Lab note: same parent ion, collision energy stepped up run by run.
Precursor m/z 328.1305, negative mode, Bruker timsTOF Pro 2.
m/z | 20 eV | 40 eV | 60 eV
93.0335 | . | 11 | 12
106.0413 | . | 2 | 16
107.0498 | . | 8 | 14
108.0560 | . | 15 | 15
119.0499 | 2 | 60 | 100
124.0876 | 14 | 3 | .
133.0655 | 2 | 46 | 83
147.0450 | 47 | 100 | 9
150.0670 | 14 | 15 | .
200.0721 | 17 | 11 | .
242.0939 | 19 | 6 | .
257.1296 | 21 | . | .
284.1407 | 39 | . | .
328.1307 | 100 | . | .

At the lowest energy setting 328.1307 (C17H18N3O4-) is the base peak; at the highest, 119.0499 (C8H7O-) is.
adduct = [M-H]-
formula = C17H19N3O4
name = 2-[4-(3,4-dihydro-2H-1-benzopyran-3-amido)-1H-pyrazol-1-yl]-2-methylpropanoic acid
smiles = CC(C)(C(=O)O)n1cc(NC(=O)C2COc3ccccc3C2)cn1
